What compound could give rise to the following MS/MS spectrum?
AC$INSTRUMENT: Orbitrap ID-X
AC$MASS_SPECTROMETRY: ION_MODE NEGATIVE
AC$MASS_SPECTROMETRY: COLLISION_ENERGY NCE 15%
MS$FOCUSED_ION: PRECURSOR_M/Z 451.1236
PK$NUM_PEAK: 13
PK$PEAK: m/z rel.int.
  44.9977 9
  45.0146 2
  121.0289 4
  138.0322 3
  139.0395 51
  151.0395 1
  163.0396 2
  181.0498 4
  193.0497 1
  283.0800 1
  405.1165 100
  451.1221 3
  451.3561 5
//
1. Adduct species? [M+HCOO]-
2. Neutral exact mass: 406.1264
3. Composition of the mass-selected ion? C21H23O11-
4. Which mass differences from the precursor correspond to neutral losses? CH2O2 (formic acid from the adduct) to 405.1165
5. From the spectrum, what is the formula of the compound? C20H22O9
6. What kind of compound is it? Carbohydrates and carbohydrate conjugates
7. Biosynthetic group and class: Shikimates and Phenylpropanoids; Phenolic acids (C6-C1); Simple phenolic acids
8. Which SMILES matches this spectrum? O=C(OCC1OC(Oc2ccc(O)cc2CO)C(O)C(O)C1O)c1ccccc1
9. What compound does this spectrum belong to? Nigracin
